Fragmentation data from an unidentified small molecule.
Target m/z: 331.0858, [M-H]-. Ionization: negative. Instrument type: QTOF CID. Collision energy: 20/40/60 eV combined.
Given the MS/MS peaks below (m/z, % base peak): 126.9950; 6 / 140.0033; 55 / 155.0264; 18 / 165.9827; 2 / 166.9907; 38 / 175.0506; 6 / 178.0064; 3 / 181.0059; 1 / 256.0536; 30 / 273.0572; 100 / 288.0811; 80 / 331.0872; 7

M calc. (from [M-H]-): 331.0858 + 1.0073 = 332.0931 Da
Formula: C17H17ClN2O3, +0.9 ppm, RDBE 10 (one of 81 candidates at 10 ppm).
Main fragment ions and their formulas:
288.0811 C16H15ClNO2-, loss of isocyanic acid (CHNO)
273.0572 C15H12ClNO2-, loss of C2H4NO
256.0536 C15H11ClNO-, loss of C2H5NO2
178.0064 C9H5ClNO-, loss of C8H11NO2
175.0506 C9H7N2O2-, loss of C8H9ClO
166.9907 C8H4ClO2-, loss of C9H12N2O
155.0264 C8H8ClO-, loss of C9H8N2O2
140.0033 C7H5ClO-, loss of C10H11N2O2
126.9950 C6H4ClO-, loss of C11H12N2O2
Fragment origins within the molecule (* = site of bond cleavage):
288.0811 *C(NC(=O)Cc1cc(Cl)ccc1OC)c1ccccc1
273.0572 *Oc1ccc(Cl)cc1CC(=O)NC(*)c1ccccc1
256.0536 *c1ccc(Cl)cc1CC(=O)NC(*)c1ccccc1
175.0506 *C(=O)NC(C(N)=O)c1ccccc1
ID: COc1ccc(Cl)cc1CC(=O)NC(C(N)=O)c1ccccc1  FORMULA: C17H17ClN2O3
